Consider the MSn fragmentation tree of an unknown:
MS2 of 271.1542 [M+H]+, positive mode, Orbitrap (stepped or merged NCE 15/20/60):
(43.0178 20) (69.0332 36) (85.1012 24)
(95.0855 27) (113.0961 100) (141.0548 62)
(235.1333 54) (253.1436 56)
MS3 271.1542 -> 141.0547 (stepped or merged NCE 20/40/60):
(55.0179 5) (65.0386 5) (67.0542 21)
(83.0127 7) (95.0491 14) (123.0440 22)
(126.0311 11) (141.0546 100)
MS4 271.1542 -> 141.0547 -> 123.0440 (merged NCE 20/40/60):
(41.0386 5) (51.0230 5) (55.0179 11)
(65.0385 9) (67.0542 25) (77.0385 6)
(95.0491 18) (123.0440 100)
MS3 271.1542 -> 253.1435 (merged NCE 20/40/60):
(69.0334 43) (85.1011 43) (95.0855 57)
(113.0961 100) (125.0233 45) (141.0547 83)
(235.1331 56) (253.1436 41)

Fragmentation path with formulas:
C14H23O5+ -(C7H14O2)-> C7H9O3+ -(H2O)-> C7H7O2+
C14H23O5+ -(H2O)-> C14H21O4+
{"formula": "C14H22O5", "smiles": "Cc1c(O)cc(CC(O)C(C)C(O)C(C)C)oc1=O"}
